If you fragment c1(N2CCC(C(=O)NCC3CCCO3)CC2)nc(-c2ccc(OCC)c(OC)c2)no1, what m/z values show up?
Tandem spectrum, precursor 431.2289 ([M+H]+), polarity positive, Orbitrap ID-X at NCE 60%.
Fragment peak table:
LARGE [>30%] | 84.080, 112.075
MEDIUM [5-30%] | 56.049, 67.054, 94.065
SMALL [<5%] | 55.054, 85.064, 110.060
